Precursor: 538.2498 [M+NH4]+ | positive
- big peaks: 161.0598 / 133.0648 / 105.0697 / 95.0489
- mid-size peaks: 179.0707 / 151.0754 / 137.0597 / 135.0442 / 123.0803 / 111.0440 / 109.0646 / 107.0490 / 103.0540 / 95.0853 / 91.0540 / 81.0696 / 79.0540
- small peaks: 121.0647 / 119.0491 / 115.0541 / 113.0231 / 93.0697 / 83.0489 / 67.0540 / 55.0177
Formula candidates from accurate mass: C33H29FN2O3 (-0.5 ppm), C23H36O13 (+0.7 ppm), C23H38FN2O6PS (-2.4 ppm), C13H33F4N8O7P (+2.7 ppm), C25H36N4O4S2 (-3.5 ppm); 175 CHNOPSFCl formulas within 5 ppm. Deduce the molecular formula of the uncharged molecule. C23H36O13. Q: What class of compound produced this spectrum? Terpene glycosides. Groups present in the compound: ester, alcohol, glycoside. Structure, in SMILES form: CC(=O)OCC1(O)C(O)CC2C(COC3OC(CO)C(O)C(O)C3O)=COC(OC(=O)CC(C)C)C21. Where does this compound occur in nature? Viburnum suspensum. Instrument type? Orbitrap ID-X. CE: 60% (normalized).
